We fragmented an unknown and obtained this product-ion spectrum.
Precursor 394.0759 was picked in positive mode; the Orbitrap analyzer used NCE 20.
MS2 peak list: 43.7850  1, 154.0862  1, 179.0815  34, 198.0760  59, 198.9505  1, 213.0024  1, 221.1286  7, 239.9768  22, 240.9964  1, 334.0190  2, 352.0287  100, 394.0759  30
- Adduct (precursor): [M+H]+
- Composition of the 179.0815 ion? C9H11N2O2+
- Based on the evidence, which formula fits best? C17H20BrN3O3
- Equivalents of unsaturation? 9
- SMILES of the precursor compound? C1CC(c2nc(C(=O)N(c3ccc(Br)cn3)C(C)C)co2)CCO1
